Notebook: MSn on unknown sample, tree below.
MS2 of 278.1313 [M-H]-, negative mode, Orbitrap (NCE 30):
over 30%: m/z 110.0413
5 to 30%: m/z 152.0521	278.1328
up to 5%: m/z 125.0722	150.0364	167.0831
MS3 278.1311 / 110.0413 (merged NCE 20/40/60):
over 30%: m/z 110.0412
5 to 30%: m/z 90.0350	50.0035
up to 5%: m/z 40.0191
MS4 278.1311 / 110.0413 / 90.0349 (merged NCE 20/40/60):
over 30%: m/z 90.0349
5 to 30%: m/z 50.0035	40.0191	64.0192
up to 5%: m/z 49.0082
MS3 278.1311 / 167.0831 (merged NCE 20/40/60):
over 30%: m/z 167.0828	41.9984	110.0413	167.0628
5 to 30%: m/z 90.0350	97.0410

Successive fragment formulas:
C14H17FN3O2-, minus C8H12N2O2 gives C6H5FN-, minus FH gives C6H4N-
C14H17FN3O2-, minus C6H6FN gives C8H11N2O2-
Formula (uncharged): C14H18FN3O2. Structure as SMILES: CCC1C(=O)NCCN1CC(=O)Nc1cccc(F)c1.
